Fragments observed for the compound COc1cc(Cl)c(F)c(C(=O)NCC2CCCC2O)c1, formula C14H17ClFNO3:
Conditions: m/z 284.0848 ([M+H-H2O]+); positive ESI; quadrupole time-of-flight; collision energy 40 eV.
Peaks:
75.022 59
79.054 54
81.070 22
95.030 77
126.053 143
131.006 30
158.999 115
159.003 62
186.997 999
204.023 40
CCS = 162.2
